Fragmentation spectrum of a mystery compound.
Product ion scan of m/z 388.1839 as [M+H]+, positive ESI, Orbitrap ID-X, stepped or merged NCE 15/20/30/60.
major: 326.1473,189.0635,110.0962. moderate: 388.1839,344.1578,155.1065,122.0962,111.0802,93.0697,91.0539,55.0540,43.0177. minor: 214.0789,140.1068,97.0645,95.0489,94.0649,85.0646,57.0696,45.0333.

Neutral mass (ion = [M+H]+): 388.1839 - 1.0073 = 387.1766 Da.
Mass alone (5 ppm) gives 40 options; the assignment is C18H24F3N3O3, error -0.9 ppm, RDBE 7.
Peak-by-peak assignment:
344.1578 C16H21F3N3O2+, loss of C2H4O
326.1473 C16H19F3N3O+, loss of C2H6O2
189.0635 C8H8F3N2+, loss of C10H17NO3
155.1065 C9H15O2+, loss of C9H10F3N3O
122.0962 C8H12N+, loss of C10H13F3N2O3
111.0802 C7H11O+, loss of C11H14F3N3O2
110.0962 C7H12N+, loss of C11H13F3N2O3
93.0697 C7H9+, loss of C11H16F3N3O3
43.0177 C2H3O+, loss of C16H22F3N3O2
Each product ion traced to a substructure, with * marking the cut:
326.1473 *C(*)(C)C1CCCN(C(=O)Cn2nc(C(F)(F)F)c3c2CCC3)C1
189.0635 *Cn1nc(C(F)(F)F)c2c1CCC2
155.1065 *CCCC(C*)C1(C)OCCO1
It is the C18H24F3N3O3 compound drawn as C1C(C2(C)OCCO2)CCCN1C(=O)Cn1nc(C(F)(F)F)c2c1CCC2.
